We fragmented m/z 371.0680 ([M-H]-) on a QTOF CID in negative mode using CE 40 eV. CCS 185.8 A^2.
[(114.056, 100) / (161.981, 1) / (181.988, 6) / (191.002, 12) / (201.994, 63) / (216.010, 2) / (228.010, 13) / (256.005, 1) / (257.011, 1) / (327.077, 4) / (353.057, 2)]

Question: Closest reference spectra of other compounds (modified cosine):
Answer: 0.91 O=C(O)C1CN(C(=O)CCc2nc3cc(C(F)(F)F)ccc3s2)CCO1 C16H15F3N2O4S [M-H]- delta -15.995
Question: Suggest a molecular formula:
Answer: C16H15F3N2O3S
Question: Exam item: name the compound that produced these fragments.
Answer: (2R)-1-{3-[5-(trifluoromethyl)-1,3-benzothiazol-2-yl]propanoyl}pyrrolidine-2-carboxylic acid
Question: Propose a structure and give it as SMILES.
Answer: O=C(O)C1CCCN1C(=O)CCc1nc2cc(C(F)(F)F)ccc2s1
